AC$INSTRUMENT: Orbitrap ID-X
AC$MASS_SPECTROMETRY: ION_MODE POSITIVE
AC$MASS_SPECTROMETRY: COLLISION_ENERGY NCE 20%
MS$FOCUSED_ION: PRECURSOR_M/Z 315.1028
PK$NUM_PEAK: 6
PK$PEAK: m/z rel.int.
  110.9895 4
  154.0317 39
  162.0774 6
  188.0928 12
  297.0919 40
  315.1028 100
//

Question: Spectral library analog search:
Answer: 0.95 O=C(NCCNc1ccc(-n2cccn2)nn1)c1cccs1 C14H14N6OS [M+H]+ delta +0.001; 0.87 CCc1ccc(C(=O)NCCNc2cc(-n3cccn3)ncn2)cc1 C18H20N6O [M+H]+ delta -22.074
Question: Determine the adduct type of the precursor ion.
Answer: [M+H]+
Question: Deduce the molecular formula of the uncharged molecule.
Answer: C15H20Cl2N2O
Question: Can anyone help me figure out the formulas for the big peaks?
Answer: 297.0919 C15H19Cl2N2+
Question: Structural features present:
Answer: amide; tertiary amine; benzene ring; pyrrolidine; aryl chloride
Question: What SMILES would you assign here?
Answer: CCN1CCCC1CNC(=O)Cc1c(Cl)cccc1Cl
